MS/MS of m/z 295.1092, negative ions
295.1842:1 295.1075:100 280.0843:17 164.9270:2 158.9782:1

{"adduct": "[M-H]-", "candidate_formulas": "C17H16N2O3 (+1.3 ppm), C10H22ClN4O2P (-1.4 ppm), C14H23ClF2S (-4.2 ppm), C15H21O4P (-4.3 ppm), C11H17N6O2P (+4.8 ppm); 18 CHNOPSFCl formulas within 5 ppm", "formula": "C17H16N2O3", "precursor_ion": "C17H15N2O3-", "fragments": "280.0843 C16H12N2O3-", "class": "Azoles / Pyrazoles", "groups": "phenol; methoxy; benzene ring; pyrazole", "smiles": "COc1ccc(-c2c(-c3ccc(O)cc3O)n[nH]c2C)cc1", "instrument": "Orbitrap ID-X", "collision_energy": "NCE 20%"}
